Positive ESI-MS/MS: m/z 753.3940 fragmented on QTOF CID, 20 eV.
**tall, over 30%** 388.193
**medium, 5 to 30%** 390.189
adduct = [2M+Na]+
formula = C20H31NO3S
